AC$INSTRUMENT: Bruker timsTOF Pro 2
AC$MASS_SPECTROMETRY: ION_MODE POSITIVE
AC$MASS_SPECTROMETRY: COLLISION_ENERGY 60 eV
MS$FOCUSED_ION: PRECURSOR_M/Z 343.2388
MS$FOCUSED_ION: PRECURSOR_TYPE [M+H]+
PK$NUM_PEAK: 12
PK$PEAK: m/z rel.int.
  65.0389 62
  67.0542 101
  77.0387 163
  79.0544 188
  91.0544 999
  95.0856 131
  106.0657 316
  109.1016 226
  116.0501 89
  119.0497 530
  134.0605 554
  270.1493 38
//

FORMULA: C21H30N2O2
SMILES: C(=O)(CC1CC2CCC1C2)NCc1cccc(C(=O)NC(C)CC)c1
